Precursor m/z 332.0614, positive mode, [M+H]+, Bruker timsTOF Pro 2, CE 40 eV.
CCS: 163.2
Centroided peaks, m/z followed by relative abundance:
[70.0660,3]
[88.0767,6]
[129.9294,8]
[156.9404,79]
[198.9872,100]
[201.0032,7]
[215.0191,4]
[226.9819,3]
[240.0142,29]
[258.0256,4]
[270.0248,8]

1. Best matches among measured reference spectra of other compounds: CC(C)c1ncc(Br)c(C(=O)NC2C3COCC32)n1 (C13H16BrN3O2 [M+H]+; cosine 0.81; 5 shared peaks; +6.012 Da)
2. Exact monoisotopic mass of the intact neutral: 331.0532
3. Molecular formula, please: C12H18BrN3O3
4. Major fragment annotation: 270.0248 C10H13BrN3O+, 258.0256 C9H13BrN3O+, 240.0142 C9H11BrN3+, 226.9819 C8H8BrN2O+, 201.0032 C7H10BrN2+, 198.9872 C7H8BrN2+, 156.9404 C4H2BrN2+, 88.0767 C4H10NO+
5. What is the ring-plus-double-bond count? 5
6. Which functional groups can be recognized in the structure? amide; alcohol; pyrimidine; aryl bromide
7. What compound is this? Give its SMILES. c1(Br)cnc(C(C)C)nc1C(=O)N(C)CC(O)CO
8. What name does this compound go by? 5-bromo-N-[(2S)-2,3-dihydroxypropyl]-N-methyl-2-(propan-2-yl)pyrimidine-4-carboxamide
